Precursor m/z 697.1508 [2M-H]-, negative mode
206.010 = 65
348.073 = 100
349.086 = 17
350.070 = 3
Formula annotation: C14H17F2NO5S
Formula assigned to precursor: C28H33F4N2O10S2-
Structure, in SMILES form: O=C(O)C1(CNS(=O)(=O)c2ccc(C(F)F)cc2)CCOCC1
Compound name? 4-{[4-(difluoromethyl)benzenesulfonamido]methyl}oxane-4-carboxylic acid
Instrument: Bruker timsTOF Pro 2
Which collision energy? stepped 20/40/60 eV
CCS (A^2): 252.0
